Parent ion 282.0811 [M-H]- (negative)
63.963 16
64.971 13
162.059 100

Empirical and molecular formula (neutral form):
C13H17NO4S
Assign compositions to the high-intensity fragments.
162.059 C6H12NO2S-; 64.971 HO2S-; 63.963 O2S-
Rings/DBs:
6
In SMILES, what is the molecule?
CC1CCCN(S(=O)(=O)c2cccc(C(=O)O)c2)C1
MS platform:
Bruker timsTOF Pro 2
Energy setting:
40 eV
Collision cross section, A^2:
168.7
